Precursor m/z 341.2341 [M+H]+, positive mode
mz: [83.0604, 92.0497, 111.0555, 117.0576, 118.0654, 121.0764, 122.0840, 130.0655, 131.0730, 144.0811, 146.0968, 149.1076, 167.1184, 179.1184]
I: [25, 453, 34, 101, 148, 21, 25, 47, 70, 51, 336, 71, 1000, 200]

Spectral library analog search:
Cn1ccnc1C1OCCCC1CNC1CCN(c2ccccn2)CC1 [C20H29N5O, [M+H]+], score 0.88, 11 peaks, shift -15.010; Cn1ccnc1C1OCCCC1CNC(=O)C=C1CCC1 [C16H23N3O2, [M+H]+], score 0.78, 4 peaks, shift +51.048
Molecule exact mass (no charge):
340.2263
Neutral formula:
C20H28N4O
Formula, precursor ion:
C20H29N4O+
Main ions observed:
179.1184 C10H15N2O+; 167.1184 C9H15N2O+; 149.1076 C9H13N2+; 146.0968 C10H12N+; 131.0730 C9H9N+; 118.0654 C8H8N+; 117.0576 C8H7N+; 92.0497 C6H6N+
Substructure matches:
secondary amine; pyridine; imidazole
SMILES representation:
Cn1ccnc1C1OCCCC1CNC(c1cccnc1)C1CCC1
Instrument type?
Bruker timsTOF Pro 2
Energy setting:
40 eV
Collision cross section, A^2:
182.8
